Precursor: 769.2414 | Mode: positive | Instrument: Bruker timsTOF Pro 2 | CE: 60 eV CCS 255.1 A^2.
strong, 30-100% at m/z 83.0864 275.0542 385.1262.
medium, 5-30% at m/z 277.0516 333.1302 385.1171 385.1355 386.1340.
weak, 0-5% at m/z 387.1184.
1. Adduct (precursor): [2M+H]+
2. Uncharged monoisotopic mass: 384.1177
3. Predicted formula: C17H24N2O4S2
4. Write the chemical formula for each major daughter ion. 83.0864 C6H11+
5. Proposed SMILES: CS(=O)(=O)c1cc(C(=O)NC2CCN(C(=O)C3CCCCC3)C2)cs1
